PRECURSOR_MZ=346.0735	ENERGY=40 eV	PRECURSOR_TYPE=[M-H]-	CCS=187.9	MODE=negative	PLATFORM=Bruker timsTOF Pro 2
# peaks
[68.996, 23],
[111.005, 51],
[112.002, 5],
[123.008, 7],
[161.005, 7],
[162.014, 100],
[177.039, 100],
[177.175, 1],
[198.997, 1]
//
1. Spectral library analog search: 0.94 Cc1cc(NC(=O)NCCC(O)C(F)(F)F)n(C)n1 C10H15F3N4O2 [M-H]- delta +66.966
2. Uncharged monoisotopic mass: 347.0803
3. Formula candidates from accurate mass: C15H16F3NO3S (+1.4 ppm), C9H12F2N9O2P (-3.4 ppm), C12H14F5NO5 (+4.5 ppm), C12H23ClFNO3S2 (+4.6 ppm); 92 CHNOPSFCl formulas within 10 ppm
4. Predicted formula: C15H16F3NO3S
5. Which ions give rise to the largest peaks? 68.996 CF3-
6. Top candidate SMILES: COc1ccc2sc(C(=O)NCCC(O)C(F)(F)F)c(C)c2c1
